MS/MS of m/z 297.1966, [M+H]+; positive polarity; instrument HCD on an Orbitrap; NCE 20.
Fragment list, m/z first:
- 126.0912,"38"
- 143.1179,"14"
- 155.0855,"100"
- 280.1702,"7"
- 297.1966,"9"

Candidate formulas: C11H26ClFN6 (+0.6 ppm), C19H24N2O (+1.6 ppm), C9H22F2N8O (+2.9 ppm), C17H29O2P (-4.0 ppm), C9H25FN8S (-4.6 ppm); 8 CHNOPSFCl formulas within 5 ppm
Which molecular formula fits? C19H24N2O
What's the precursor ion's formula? C19H25N2O+
Which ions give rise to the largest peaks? 280.1702 C19H22NO+; 155.0855 C12H11+; 143.1179 C7H15N2O+; 126.0912 C7H12NO+
Which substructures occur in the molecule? amide, primary amine, benzene ring
Translate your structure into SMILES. C1(CN)CCCC1C(=O)NC(C)c1cccc2ccccc12
